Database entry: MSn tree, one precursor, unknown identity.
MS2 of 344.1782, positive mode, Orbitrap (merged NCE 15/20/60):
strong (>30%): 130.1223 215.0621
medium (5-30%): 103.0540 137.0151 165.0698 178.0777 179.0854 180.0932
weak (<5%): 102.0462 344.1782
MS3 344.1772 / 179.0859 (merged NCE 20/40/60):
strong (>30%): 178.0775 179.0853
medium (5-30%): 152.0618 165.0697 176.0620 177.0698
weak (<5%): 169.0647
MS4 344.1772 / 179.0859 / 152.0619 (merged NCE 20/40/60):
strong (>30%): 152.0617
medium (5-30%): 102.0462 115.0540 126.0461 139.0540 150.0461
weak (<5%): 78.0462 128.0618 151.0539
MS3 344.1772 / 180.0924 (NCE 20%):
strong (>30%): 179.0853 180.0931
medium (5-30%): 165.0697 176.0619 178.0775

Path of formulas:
C21H27ClNO+, minus C7H16ClNO gives C14H11+, minus C2H3 gives C12H8+
C21H27ClNO+, minus C7H15ClNO gives C14H12+
1. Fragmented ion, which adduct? [M+H]+
2. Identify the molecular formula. C21H26ClNO
3. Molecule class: Diphenylmethanes
4. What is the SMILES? CN1CCCC1CCOC(C)(c1ccccc1)c1ccc(Cl)cc1
5. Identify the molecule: clemastine
